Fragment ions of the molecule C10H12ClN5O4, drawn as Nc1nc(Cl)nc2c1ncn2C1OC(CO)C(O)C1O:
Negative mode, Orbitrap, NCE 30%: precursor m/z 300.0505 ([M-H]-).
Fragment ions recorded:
HIGH (30-100%) | 132.0313, 168.0079
MID (5-30%) | 264.0732, 300.0494
